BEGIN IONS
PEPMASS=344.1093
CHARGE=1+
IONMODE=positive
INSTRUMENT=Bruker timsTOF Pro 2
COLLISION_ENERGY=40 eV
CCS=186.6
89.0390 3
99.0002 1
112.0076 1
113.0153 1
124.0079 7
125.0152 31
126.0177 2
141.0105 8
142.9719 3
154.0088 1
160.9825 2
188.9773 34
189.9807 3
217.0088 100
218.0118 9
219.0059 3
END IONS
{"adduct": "[M+H]+", "neutral_mass": "343.1009", "fragments": "217.0088 C9H10ClO2S+; 188.9773 C7H6ClO2S+; 125.0152 C7H6Cl+", "formula": "C16H22ClNO3S", "smiles": "C(CC)C1(C(=O)NCc2cc(Cl)cc(S(=O)(=O)CC)c2)CC1"}
